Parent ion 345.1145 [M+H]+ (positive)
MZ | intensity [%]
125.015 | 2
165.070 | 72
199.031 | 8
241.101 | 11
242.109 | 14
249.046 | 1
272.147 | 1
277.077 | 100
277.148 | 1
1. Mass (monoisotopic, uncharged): 344.1080
2. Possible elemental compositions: C14H21ClN4O2S (-0.4 ppm), C13H23Cl2FN2O3 (+0.7 ppm), C9H18F2N6O4S (-1.8 ppm), C22H17ClN2 (-2.3 ppm), C13H10F2N10 (+4.1 ppm); 45 CHNOPSFCl formulas within 5 ppm
3. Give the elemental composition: C22H17ClN2
4. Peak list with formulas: 277.077 C19H14Cl+; 242.109 C19H14+; 241.101 C19H13+; 199.031 C13H8Cl+; 165.070 C13H9+
5. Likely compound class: Benzenoids / Triphenyl compounds
6. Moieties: benzene ring, imidazole, aryl chloride
7. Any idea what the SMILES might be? Clc1ccccc1C(c1ccccc1)(c1ccccc1)n1ccnc1
8. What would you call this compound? clotrimazole
9. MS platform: Orbitrap ID-X
10. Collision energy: NCE 30%
